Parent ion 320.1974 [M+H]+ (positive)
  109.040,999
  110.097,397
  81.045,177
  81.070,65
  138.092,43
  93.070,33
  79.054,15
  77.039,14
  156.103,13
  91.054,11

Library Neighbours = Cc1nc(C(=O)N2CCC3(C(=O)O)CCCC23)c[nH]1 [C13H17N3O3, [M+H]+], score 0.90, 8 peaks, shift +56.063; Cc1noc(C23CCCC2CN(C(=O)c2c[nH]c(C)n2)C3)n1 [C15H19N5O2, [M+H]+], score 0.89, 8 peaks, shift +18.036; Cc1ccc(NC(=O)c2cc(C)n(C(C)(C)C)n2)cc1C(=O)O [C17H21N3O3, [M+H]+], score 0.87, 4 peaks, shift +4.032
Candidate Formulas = C17H25N3O3 (+1.7 ppm), C14H26FN3O4 (-1.9 ppm), C15H27F2N3S (+2.3 ppm), C17H25F4N (-6.9 ppm), C17H28ClF2N (+7.2 ppm); 16 CHNOPSFCl formulas within 10 ppm
Formula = C17H25N3O3
Precursor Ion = C17H26N3O3+
Groups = ester, amide, pyrrolidine, imidazole
Smiles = Cc1nc(C(=O)N2CC3CCCC3(C(=O)OC(C)(C)C)C2)c[nH]1
Instrument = Bruker timsTOF Pro 2
Collision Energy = 60 eV
Ccs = 179.9
